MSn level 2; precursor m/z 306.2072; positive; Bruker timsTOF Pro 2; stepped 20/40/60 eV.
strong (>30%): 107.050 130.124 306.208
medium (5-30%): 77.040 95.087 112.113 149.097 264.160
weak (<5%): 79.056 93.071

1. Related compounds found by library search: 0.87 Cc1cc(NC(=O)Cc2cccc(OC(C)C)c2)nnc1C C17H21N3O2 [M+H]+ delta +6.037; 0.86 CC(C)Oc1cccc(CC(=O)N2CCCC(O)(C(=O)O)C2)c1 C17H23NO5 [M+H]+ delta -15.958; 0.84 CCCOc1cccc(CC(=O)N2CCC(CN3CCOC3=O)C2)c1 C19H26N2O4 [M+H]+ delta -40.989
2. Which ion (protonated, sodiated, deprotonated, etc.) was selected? [M+H]+
3. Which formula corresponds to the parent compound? C18H27NO3
4. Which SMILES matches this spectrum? CC(C)Oc1cccc(CC(=O)N2CCC(CO)CC2C)c1
